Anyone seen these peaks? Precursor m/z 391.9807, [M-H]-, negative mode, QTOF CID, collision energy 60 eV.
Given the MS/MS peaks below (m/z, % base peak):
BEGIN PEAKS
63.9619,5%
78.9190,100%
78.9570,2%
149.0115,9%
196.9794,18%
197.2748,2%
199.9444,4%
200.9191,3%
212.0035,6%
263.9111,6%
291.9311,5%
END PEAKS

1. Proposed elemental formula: C13H16BrNO6S
2. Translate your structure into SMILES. COc1cc(Br)c(S(=O)(=O)N2CCC(C(=O)O)C2)cc1OC
